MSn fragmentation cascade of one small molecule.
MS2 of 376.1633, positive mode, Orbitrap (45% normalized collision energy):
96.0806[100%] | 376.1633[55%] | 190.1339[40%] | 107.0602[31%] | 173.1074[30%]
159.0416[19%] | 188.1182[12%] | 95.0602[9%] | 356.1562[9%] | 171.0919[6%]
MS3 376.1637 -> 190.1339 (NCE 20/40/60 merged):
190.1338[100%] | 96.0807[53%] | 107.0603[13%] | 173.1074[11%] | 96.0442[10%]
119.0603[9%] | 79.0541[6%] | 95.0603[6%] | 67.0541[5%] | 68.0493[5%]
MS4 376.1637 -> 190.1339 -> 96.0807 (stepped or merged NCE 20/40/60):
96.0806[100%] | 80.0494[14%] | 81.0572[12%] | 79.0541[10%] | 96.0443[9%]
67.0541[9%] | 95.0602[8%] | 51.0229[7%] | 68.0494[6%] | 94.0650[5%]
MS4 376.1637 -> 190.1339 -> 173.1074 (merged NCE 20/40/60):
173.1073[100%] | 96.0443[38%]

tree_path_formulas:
C20H21F3N3O+ -(C9H5F3O)-> C11H16N3+ -(C5H6N2)-> C6H10N+
C20H21F3N3O+ -(C9H5F3O)-> C11H16N3+ -(H3N)-> C11H13N2+
ADDUCT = [M+H]+
FORMULA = C20H20F3N3O
SMILES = O=C(Cc1cccc(C(F)(F)F)c1)N1CCC2CN(c3ccccn3)CC21
